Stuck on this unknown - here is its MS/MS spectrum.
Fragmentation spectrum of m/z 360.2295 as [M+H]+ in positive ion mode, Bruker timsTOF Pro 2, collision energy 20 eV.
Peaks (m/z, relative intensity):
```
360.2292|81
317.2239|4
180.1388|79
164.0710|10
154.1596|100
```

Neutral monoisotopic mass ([M+H]+): 360.2295 - 1.0073 = 359.2222 Da
Searched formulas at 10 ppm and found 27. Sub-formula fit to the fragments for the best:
C17H30FN3O4 +0.5 ppm, 95%
C18H34NO4P -0.9 ppm, 95%
C20H29N3O3 +3.7 ppm, 100%
C14H30N7O2P +6.6 ppm, 98%
C13H26FN9O2 +8.0 ppm, 98%
Most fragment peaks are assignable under C20H29N3O3, so it is kept (+3.7 ppm, RDBE 8).
Proposed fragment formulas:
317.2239 C19H29N2O2+, loss of isocyanic acid (CHNO)
180.1388 C11H18NO+, loss of C9H12N2O2
164.0710 C9H10NO2+, loss of C11H20N2O
154.1596 C10H20N+, loss of C10H10N2O3
Cleaved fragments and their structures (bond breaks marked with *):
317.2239 *COc1cccc(CNC(=O)N2CCC(C3CCCC3)CC2)c1
180.1388 *C(=O)N1CCC(C2CCCC2)CC1
164.0710 *Cc1cccc(OCC(N)=O)c1
154.1596 *N1CCC(C2CCCC2)CC1
This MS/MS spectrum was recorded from NC(=O)COc1cccc(CNC(=O)N2CCC(C3CCCC3)CC2)c1, which has the formula C20H29N3O3.
